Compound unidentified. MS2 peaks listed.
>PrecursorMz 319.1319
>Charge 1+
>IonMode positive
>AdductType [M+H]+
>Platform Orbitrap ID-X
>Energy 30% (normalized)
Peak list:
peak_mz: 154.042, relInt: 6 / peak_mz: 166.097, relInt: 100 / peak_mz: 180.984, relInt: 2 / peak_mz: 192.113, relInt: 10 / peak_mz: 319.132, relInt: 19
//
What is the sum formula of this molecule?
C16H19ClN4O
Connectivity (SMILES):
CCc1cc(=O)nc(N2CCN(c3ccccc3Cl)CC2)[nH]1
